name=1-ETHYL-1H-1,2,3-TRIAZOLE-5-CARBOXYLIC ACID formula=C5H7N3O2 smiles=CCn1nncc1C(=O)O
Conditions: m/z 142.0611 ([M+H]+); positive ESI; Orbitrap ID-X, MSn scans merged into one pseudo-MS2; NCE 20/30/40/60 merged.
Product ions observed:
<pre>
68.997  100
114.029  88
142.061  85
69.008  50
43.018  19
44.013  15
96.019  13
68.013  9
53.013  8
42.034  7
86.023  7
58.028  3
</pre>
